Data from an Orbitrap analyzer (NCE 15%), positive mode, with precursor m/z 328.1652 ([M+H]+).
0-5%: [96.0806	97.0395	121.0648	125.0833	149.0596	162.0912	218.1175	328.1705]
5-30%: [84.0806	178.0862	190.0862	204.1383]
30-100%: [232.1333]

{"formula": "C18H21N3O3", "smiles": "Cc1ccccc1OCC(=O)N1CCC(Oc2cccnn2)CC1"}
